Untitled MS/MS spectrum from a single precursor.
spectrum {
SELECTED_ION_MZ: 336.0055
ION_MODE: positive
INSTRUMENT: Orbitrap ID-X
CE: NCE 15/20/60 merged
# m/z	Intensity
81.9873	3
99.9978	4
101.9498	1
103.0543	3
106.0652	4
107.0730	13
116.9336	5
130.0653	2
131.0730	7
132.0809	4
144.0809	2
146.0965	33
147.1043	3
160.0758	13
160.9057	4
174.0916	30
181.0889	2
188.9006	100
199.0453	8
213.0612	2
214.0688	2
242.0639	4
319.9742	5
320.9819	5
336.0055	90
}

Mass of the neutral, [M+H]+ basis: 336.0055 - 1.0073 = 334.9982 Da
Allowing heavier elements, C15H14BrNOS fits at +0.8 ppm (RDBE 9).
Fragment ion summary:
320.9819 C14H12BrNOS+, loss of a methyl radical (CH3)
319.9742 C14H11BrNOS+, loss of CH4
188.9006 C5H2BrOS+, loss of C10H13N
174.0916 C11H12NO+, loss of C4H3BrS
160.9057 C4H2BrS+, loss of C11H13NO
160.0758 C10H10NO+, loss of C5H5BrS
146.0965 C10H12N+, loss of C5H3BrOS
131.0730 C9H9N+, loss of C6H6BrOS
107.0730 C7H9N+, loss of C8H6BrOS
We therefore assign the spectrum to CN(C)c1ccc(C=CC(=O)c2ccc(Br)s2)cc1, a compound of formula C15H14BrNOS.
